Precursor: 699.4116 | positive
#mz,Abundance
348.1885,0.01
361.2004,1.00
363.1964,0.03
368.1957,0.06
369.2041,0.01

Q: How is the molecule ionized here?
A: [2M+Na]+
Q: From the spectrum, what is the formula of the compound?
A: C20H26N4O
Q: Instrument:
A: Bruker timsTOF Pro 2
Q: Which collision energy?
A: 20 eV
Q: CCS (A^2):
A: 276.1
